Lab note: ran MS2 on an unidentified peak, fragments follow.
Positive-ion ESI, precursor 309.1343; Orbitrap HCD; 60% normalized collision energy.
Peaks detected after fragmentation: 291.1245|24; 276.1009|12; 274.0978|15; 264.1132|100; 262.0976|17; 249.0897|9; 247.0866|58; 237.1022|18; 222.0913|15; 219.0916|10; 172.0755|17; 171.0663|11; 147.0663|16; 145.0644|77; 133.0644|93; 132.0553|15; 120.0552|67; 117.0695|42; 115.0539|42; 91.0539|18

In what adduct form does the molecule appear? [M+H]+
Empirical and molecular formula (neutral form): C17H16N4O2
Elucidated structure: OC(CNc1ncnc2ncccc12)c1ccc2c(c1)CCO2
